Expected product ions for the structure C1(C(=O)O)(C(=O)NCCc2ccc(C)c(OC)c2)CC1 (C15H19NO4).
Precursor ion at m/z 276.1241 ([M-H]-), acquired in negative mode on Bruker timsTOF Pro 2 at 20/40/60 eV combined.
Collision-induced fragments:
• 84.045 (rel. 1000) C4H6NO-
• 276.124 (rel. 976) C15H18NO4-
• 232.134 (rel. 753) C14H18NO2-
• 135.082 (rel. 258) C9H11O-
• 120.058 (rel. 38) C8H8O-
Collision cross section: 167.9
